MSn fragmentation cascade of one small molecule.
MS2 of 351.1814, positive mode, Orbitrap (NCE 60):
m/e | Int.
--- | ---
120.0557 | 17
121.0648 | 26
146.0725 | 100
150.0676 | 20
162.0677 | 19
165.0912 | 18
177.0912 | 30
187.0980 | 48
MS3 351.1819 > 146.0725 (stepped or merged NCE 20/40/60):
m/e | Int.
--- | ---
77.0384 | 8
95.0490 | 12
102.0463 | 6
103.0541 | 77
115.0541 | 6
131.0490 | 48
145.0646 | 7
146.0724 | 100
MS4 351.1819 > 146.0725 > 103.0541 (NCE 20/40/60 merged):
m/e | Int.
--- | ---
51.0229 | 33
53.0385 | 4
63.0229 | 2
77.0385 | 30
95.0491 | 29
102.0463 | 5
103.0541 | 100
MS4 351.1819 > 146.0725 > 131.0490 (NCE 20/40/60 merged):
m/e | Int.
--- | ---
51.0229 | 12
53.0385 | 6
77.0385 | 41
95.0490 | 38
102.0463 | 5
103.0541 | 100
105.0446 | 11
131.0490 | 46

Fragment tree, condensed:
C20H23N4O2+ -(C10H13N4O)-> C10H10O+ -(C2H3O)-> C8H7+
C20H23N4O2+ -(C10H13N4O)-> C10H10O+ -(CH3)-> C9H7O+
Q: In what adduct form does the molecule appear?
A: [M+H]+
Q: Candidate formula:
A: C20H22N4O2
Q: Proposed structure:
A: COc1cc2c(cc1OC)CN(c1nccn3nc(C4CC4)cc13)CC2
